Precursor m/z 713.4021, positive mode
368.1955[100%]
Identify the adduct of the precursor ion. [2M+Na]+
Elemental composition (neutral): C19H27N3O3
For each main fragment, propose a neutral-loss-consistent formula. 368.1955 C19H27N3NaO3+
Which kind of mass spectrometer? Bruker timsTOF Pro 2
CE: 20 eV
CCS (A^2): 268.9
